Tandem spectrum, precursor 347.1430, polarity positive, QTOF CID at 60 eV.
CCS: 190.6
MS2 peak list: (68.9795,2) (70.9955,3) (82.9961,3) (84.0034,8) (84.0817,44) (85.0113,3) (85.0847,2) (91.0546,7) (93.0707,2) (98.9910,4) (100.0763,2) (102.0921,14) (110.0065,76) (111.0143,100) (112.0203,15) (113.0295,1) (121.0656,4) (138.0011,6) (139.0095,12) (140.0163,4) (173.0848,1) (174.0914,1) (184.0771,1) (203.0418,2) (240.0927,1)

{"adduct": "[M+H]+", "formula": "C18H22N2O3S", "rdbe": "9", "smiles": "CCC1(O)CN(C(=O)Cc2csc(COc3ccc(C)cc3)n2)C1"}
